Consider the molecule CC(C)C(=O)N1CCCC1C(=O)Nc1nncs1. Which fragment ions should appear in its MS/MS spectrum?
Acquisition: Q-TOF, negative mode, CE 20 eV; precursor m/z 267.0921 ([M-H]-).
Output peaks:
#m/z	Int.	Annotation
208.109	100
267.092	67	C11H15N4O2S-
197.050	11	C7H9N4OS-
138.067	10
